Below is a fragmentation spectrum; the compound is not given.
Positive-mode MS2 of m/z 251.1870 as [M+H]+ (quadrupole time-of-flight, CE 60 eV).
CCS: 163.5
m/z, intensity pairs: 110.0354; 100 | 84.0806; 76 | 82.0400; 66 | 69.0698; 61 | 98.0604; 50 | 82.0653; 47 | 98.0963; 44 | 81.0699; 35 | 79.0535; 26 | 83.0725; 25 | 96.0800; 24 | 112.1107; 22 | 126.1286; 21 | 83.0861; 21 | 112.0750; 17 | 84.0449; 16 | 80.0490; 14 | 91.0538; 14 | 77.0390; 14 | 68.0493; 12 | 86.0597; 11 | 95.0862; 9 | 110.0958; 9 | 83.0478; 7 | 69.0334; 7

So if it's [M+H]+, the molecule itself is 251.1870 - 1.0073 = 250.1797 Da.
5 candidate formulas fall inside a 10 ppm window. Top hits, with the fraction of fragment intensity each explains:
C13H22N4O +1.4 ppm, 100%
C10H23FN4O2 -3.1 ppm, 53%
C11H27N2O2P -5.2 ppm, 60%
C12H27ClN2O -5.9 ppm, 13%
C12H26O5 +6.8 ppm, 0%
Consensus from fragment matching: C13H22N4O (+1.4 ppm error, RDBE 5).
Key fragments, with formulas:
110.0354 C4H4N3O+, loss of C9H19N
98.0963 C6H12N+, loss of C7H11N3O
98.0604 C5H8NO+, loss of C8H15N3
84.0806 C5H10N+, loss of C8H13N3O
82.0653 C5H8N+, loss of C8H15N3O
82.0400 C3H4N3+, loss of C10H19NO
69.0698 C5H9+, loss of C8H14N4O
Annotated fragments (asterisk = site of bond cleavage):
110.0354 *C(=O)Nc1cn[nH]c1
98.0963 *C1CCCN(*)CC1
82.0400 *Nc1cn[nH]c1
All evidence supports C13H22N4O with the connectivity c1(NC(=O)N2CCCC(C(C)C)CC2)cn[nH]c1.
